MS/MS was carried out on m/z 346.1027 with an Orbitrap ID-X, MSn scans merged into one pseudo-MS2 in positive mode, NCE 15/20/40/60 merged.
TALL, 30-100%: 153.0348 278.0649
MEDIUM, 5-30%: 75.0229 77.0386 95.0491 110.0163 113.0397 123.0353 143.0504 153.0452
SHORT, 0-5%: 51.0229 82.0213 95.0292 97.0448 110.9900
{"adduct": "[M+H]+", "formula": "C17H16FN3O2S", "smiles": "COc1ccc(C(=O)NCC(c2cccs2)n2cccn2)cc1F"}
